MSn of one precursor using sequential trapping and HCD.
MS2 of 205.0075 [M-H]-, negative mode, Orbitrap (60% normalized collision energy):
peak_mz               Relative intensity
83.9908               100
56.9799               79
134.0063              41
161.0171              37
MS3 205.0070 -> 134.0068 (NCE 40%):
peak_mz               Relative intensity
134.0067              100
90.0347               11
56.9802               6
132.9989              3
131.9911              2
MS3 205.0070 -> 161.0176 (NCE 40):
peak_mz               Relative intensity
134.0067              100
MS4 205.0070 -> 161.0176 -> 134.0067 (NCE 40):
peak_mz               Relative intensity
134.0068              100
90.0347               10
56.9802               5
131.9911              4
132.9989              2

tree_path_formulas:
C9H5N2O2S- -(CO2)-> C8H5N2S- -(CHN)-> C7H4NS-
So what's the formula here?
C9H6N2O2S
Compound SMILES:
O=C(O)c1ccc(-c2cscn2)nc1
